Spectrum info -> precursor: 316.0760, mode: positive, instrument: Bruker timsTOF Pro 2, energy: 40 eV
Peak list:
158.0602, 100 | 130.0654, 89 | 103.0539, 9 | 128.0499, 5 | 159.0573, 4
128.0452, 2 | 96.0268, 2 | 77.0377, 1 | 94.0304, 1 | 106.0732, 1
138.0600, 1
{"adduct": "[M+H]+", "formula": "C15H13N3O3S", "name": "2-{[(1-methyl-1H-indol-4-yl)formamido]methyl}-1,3-thiazole-4-carboxylic acid", "smiles": "Cn1ccc2c(C(=O)NCc3nc(C(=O)O)cs3)cccc21"}
